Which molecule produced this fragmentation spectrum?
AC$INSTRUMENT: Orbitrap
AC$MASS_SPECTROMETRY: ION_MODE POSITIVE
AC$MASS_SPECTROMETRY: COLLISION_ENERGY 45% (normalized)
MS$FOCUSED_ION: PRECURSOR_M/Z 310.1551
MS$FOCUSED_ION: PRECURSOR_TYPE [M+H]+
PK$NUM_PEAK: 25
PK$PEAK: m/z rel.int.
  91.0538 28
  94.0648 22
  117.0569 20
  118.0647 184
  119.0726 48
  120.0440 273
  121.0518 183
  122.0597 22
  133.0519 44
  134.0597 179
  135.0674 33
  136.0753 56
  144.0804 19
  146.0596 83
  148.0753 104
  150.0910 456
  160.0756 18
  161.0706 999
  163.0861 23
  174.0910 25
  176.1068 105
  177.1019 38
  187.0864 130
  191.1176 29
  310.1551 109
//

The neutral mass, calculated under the [M+H]+ assumption, is 310.1551 - 1.0073 = 309.1478 Da.
5 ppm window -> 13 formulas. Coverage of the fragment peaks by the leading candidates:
C9H21FN7O2P 0.0 ppm, 73%
C18H19N3O2 +0.3 ppm, 100%
C8H17F2N9O2 +1.6 ppm, 79%
C13H20ClN7 +3.1 ppm, 53%
C15H20FN3O3 -3.4 ppm, 100%
Fragment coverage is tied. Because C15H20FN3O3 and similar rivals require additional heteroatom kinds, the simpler C18H19N3O2 is chosen (+0.3 ppm; RDBE 11).
With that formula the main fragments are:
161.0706 C9H9N2O+, loss of C9H11NO
150.0910 C9H12NO+, loss of C9H8N2O
121.0518 C7H7NO+, loss of C11H13N2O
120.0440 C7H6NO+, loss of C11H14N2O
118.0647 C8H8N+, loss of C10H12N2O2
Matched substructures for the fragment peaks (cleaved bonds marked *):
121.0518 *N(*)c1ccccc1OC
120.0440 *c1nc2ccccc2o1
So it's COc1ccccc1N1CCN(c2nc3ccccc3o2)CC1, which fits C18H19N3O2.
